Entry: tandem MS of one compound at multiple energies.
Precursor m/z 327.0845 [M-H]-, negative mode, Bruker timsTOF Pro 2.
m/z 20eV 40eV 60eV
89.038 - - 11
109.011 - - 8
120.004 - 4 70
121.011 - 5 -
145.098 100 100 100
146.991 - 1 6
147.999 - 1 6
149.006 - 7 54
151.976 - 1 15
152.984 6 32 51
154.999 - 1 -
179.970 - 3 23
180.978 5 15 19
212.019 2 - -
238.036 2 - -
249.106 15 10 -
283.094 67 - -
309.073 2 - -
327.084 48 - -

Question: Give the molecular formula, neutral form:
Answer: C14H20N2O3S2
Question: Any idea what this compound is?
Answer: 2-{N-[2-(dimethylamino)ethyl]-1-{4H,6H,7H-thieno[3,2-c]thiopyran-4-yl}formamido}acetic acid
Question: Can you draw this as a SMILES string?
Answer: CN(C)CCN(CC(=O)O)C(=O)C1SCCc2sccc21
